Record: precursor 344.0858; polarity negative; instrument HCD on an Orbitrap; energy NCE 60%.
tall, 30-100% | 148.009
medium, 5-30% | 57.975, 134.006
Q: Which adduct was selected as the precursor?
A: [M-H]-
Q: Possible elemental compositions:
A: C13H25Cl2NO3S (-0.4 ppm), C20H15N3OS (-1.5 ppm), C17H16FN3O2S (-4.8 ppm); 44 CHNOPSFCl formulas within 5 ppm
Q: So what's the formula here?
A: C20H15N3OS
Q: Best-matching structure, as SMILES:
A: C(=NNc1nc2ccccc2s1)c1cccc(Oc2ccccc2)c1
